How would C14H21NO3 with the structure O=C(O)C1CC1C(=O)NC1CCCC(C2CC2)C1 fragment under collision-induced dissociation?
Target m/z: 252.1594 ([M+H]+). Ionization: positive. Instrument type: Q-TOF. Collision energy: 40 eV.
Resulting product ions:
(77.0393,0.068)
(79.0548,0.433)
(81.0706,1.000)
(84.0454,0.087)
(94.0291,0.080)
(95.0127,0.066)
(112.0398,0.673)
(113.0246,0.274)
(123.1183,0.051)
(140.1437,0.023)
